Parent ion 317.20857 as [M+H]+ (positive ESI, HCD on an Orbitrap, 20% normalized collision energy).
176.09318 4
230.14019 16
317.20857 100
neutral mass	316.2012
candidate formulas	C16H24N6O (+0.4 ppm), C21H26F2 (+3.3 ppm), C15H28F4O2 (-4.0 ppm), C11H24F4N6 (+4.5 ppm), C15H28N2O5 (+4.7 ppm); 10 CHNOPSFCl formulas within 5 ppm
formula	C16H24N6O
fragments	230.14019 C12H16N5+, 176.09318 C8H10N5+
rdbe	8
smiles	Cc1nc2ncnn2c(N2CCC(N3CCC(O)C3)CC2)c1C
